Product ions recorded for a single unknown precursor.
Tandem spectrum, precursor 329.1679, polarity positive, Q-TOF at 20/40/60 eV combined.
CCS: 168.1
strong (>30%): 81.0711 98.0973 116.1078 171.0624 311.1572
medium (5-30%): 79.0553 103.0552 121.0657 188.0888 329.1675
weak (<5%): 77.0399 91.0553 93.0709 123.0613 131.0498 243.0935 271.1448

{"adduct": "[M+H]+", "neutral_mass": "328.1598", "precursor_ion": "C16H23F2N2O3+", "fragments": "311.1572 C16H21F2N2O2+, 116.1078 C6H14NO+, 98.0973 C6H12N+", "neutral_losses": "H2O (water) to 311.1572", "formula": "C16H22F2N2O3", "rdbe": "6", "groups": "alcohol, urea, benzene ring", "smiles": "O=C(NCCc1ccc(OC(F)F)cc1)NCC1CCCC1O", "name": "1-{2-[4-(difluoromethoxy)phenyl]ethyl}-3-{[(1S,2R)-2-hydroxycyclopentyl]methyl}urea"}
